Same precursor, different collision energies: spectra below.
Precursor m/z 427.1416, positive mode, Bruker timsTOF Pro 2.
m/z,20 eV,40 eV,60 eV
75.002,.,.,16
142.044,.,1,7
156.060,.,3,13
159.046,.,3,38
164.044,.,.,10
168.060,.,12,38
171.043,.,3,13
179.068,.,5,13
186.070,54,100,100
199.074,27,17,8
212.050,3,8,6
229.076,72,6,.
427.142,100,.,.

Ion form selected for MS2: [M+H]+. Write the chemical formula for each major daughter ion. 199.074 C11H10F3+; 171.043 C9H6F3+. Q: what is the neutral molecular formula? C19H21F3N4O2S. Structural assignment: C1(NC(=O)Nc2nnc(C3CCOCC3)s2)(c2cccc(C(F)(F)F)c2)CCC1. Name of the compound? 1-[5-(oxan-4-yl)-1,3,4-thiadiazol-2-yl]-3-{1-[3-(trifluoromethyl)phenyl]cyclobutyl}urea.
